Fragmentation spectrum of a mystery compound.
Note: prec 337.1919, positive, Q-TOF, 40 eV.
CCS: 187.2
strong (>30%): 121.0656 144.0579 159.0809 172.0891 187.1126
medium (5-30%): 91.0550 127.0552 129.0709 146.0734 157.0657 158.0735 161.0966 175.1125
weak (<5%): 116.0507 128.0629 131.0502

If [M+H]+ is correct, the neutral compound is 337.1919 - 1.0073 = 336.1846 Da.
Within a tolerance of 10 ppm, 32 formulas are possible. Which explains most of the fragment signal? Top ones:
C18H25FN2O3 -0.9 ppm, 100%
C21H24N2O2 +2.5 ppm, 100%
C16H25ClN6 +5.1 ppm, 100%
C14H21FN8O +7.1 ppm, 100%
Tie-break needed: C21H24N2O2 = C16H25ClN6 on fragment coverage. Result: C21H24N2O2 (+2.5 ppm, RDBE 11).
Observed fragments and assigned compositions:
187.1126 C13H15O+, loss of C8H10N2O
175.1125 C12H15O+, loss of C9H10N2O
172.0891 C12H12O+, loss of C9H13N2O
161.0966 C11H13O+, loss of C10H12N2O
159.0809 C11H11O+, loss of C10H14N2O
158.0735 C11H10O+, loss of C10H15N2O
146.0734 C10H10O+, loss of C11H15N2O
144.0579 C10H8O+, loss of C11H17N2O
121.0656 C8H9O+, loss of C13H16N2O
Fragment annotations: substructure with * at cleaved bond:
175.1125 *CC1(c2ccc(*)cc2)CCOCC1
172.0891 *CC1(c2ccc(*)cc2)CCOCC1
161.0966 *c1ccc(C2(*)CCOCC2)cc1
159.0809 *c1ccc(C2(*)CCOCC2)cc1
Pretty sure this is COc1ccc(C2(CNCc3ccc(C#N)cc3)CCOCC2)cc1 - formula checks out as C21H24N2O2.
